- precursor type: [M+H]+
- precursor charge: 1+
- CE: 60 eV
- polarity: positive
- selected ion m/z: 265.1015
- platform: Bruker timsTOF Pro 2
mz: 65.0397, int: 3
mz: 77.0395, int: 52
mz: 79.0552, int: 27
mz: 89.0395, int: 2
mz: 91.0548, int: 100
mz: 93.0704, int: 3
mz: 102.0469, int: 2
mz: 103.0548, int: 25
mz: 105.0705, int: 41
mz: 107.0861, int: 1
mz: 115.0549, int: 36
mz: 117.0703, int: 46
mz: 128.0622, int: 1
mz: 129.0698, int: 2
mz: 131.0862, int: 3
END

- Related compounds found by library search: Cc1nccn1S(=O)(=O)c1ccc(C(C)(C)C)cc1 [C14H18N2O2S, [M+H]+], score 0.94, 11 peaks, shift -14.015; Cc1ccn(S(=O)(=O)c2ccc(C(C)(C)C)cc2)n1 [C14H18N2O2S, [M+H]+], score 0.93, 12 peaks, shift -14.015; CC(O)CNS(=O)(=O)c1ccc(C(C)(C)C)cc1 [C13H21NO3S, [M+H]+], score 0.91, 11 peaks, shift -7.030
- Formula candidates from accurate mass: C13H16N2O2S (+3.7 ppm), C12H18ClFO3 (+5.2 ppm), C8H17ClN6S (+6.9 ppm), C10H20N2O2S2 (-9.1 ppm); 24 CHNOPSFCl formulas within 10 ppm
- What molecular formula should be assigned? C13H16N2O2S
- Compute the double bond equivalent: 7
- SMILES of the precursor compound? CC(C)(C)c1ccc(S(=O)(=O)n2ccnc2)cc1
- Proper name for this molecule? 1-(4-tert-butylbenzenesulfonyl)-1H-imidazole
